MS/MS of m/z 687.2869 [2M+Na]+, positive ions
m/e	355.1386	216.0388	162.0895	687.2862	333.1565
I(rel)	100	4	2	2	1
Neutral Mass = 332.1485
Formula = C16H20N4O4
Smiles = O=C(O)CCC1CCCCN1C(=O)Cn1nc2ccccn2c1=O
Instrument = Bruker timsTOF Pro 2
Collision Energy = 20/40/60 eV combined
Ccs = 244.8
